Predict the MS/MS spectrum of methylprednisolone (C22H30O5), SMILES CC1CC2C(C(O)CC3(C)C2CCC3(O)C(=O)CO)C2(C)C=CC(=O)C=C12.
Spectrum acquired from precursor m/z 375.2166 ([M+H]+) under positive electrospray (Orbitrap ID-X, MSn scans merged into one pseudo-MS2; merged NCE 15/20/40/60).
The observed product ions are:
tall [30-100%] at m/z 121.065	135.080	161.096	185.096	253.158	321.185	339.195	357.205.
